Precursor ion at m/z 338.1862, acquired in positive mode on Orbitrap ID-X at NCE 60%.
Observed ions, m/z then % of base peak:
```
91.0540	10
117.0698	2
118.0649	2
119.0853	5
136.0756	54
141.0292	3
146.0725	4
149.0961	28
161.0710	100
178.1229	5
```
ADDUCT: [M+H]+
FORMULA: C20H23N3O2
SMILES: COc1ccc2c(c1)CCN(C(=O)Nc1ccc3c(n1)CCC3)CC2
